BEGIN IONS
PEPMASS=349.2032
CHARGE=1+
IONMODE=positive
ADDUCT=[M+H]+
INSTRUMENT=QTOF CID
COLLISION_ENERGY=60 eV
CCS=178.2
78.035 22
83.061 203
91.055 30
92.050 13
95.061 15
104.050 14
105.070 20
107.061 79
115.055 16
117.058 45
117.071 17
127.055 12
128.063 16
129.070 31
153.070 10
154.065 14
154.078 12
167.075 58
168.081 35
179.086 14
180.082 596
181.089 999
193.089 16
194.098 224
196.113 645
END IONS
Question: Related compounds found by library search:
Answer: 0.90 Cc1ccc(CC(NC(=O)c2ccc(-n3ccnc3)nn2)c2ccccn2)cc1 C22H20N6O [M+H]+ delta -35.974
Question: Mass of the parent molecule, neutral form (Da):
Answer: 348.1950
Question: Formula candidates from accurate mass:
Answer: C21H24N4O (+2.6 ppm), C20H28O5 (+6.5 ppm), C18H30F2O2S (+7.1 ppm), C18H34ClO2P (-7.4 ppm); 32 CHNOPSFCl formulas within 10 ppm
Question: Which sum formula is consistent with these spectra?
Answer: C21H24N4O
Question: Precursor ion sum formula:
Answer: C21H25N4O+
Question: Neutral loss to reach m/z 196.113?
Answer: C7H11N3O
Question: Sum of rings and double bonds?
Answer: 12
Question: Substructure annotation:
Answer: amide; benzene ring; pyridine; pyrazole
Question: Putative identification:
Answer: 3-(4-methyl-1H-pyrazol-1-yl)-N-[2-(4-methylphenyl)-1-(pyridin-2-yl)ethyl]propanamide
Question: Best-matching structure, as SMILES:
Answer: Cc1ccc(CC(NC(=O)CCn2cc(C)cn2)c2ccccn2)cc1
